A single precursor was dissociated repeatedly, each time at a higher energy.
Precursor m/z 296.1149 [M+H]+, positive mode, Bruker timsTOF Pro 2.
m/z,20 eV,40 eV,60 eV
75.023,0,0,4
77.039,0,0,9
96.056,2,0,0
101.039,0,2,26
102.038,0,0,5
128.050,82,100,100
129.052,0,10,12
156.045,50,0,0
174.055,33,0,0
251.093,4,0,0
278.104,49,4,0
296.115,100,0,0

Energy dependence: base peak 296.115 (C15H14N5O2+) at low CE -> 128.050 (C9H6N+) at high CE.
1. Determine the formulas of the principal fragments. 278.104 C15H12N5O+; 156.045 C10H6NO+; 128.050 C9H6N+
2. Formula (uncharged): C15H13N5O2
3. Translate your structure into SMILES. c1cccc2ccnc(C(=O)Nc3ccn(CC(N)=O)n3)c12
4. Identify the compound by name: N-[1-(carbamoylmethyl)-1H-pyrazol-3-yl]isoquinoline-1-carboxamide
